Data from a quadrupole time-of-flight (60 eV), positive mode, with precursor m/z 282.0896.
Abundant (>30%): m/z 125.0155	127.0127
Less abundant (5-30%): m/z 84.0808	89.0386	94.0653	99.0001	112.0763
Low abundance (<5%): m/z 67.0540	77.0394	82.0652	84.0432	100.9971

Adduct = [M+H]+
Formula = C14H16ClNO3
Smiles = O=C(O)C1CCN(C(=O)Cc2cccc(Cl)c2)CC1
